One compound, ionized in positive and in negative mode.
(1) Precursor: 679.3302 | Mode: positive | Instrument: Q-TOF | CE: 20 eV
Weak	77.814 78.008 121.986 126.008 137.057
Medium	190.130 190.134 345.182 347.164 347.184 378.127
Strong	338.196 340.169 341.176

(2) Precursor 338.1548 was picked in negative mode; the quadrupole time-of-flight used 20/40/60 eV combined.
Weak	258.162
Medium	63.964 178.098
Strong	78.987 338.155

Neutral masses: 339.1615 from 679.3302 as [2M+H]+, 339.1621 from 338.1548 as [M-H]-.
FORMULA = C16H25N3O3S
FRAGMENTS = from the [M-H]- precursor, 178.098 C9H12N3O-, 78.987 CH3O2S-, 63.964 O2S-
SMILES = CC(C)Nc1ccc(C(=O)NC2CCCCC2S(C)(=O)=O)cn1
